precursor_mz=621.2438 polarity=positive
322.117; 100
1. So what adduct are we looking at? [2M+Na]+
2. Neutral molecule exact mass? 299.1270
3. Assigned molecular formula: C16H17N3O3
4. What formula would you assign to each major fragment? 322.117 C16H17N3NaO3+
5. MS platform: Bruker timsTOF Pro 2
6. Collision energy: 60 eV
7. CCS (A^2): 249.0
